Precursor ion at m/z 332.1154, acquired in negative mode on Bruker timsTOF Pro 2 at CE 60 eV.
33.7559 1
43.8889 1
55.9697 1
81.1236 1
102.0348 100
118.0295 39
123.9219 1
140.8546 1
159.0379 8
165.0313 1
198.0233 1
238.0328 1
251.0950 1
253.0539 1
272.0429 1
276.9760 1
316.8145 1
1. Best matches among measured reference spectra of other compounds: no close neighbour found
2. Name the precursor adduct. [M-H]-
3. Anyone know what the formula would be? C18H15N5O2
4. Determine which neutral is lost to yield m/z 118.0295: C11H10N4O
5. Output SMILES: COc1ccc(-c2nc(CNC(=O)c3ccc(C#N)cc3)n[nH]2)cc1
6. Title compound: 4-cyano-N-{[5-(4-methoxyphenyl)-1H-1,2,4-triazol-3-yl]methyl}benzamide
